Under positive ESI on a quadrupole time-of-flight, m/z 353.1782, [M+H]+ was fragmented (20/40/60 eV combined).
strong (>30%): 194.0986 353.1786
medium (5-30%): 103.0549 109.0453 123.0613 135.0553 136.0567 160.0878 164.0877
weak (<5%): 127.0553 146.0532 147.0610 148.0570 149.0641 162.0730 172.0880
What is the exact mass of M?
352.1699
Anything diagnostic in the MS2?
109.0453 = fluorobenzyl
Formula:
C20H21FN4O
What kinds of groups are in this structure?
tertiary amine, benzene ring, morpholine, aryl fluoride
Tentative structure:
Cn1c(CN2CCOC(c3ccc(F)cc3)C2)nnc1-c1ccccc1
